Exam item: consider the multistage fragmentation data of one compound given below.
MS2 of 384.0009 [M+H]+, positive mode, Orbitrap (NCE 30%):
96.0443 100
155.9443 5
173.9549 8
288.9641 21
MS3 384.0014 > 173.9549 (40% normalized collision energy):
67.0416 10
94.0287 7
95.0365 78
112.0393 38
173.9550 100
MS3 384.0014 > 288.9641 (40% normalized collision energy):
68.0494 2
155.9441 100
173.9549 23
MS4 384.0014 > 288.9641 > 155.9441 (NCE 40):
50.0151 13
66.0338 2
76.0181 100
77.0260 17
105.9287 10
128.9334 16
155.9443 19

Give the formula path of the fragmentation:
C14H15BrN3O3S+ -(C5H5NO)-> C9H10BrN2O2S+ -(C4H7NO2S)-> C5H3BrN+
State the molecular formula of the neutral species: C14H14BrN3O3S. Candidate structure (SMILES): O=S(=O)(c1cncc(Br)c1)N1CCC(Oc2ccncc2)C1.
